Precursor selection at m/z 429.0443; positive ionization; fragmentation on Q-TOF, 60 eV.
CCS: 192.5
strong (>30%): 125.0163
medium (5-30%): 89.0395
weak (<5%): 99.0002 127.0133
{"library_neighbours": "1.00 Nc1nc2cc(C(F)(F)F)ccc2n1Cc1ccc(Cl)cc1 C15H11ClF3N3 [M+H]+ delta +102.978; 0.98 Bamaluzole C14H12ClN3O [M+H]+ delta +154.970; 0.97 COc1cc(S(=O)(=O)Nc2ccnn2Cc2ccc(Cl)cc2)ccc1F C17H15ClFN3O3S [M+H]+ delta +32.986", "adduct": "[M+H]+", "neutral_mass": "428.0364", "candidate_formulas": "C11H9ClF4N8O4 (-0.3 ppm), C18H18Cl2N2O4S (+1.4 ppm), C15H16Cl2F6O3 (-2.4 ppm), C22H6F6N2O (-3.3 ppm), C21H9F4N2O2P (+7.6 ppm); 338 CHNOPSFCl formulas within 10 ppm", "formula": "C18H18Cl2N2O4S", "fragments": "89.0395 C7H5+", "groups": "amide; sulfonamide; benzene ring; morpholine; aryl chloride", "smiles": "O=C(NCc1ccc(Cl)cc1)C1CN(S(=O)(=O)c2ccccc2Cl)CCO1", "name": "4-(2-chlorobenzenesulfonyl)-N-[(4-chlorophenyl)methyl]morpholine-2-carboxamide"}
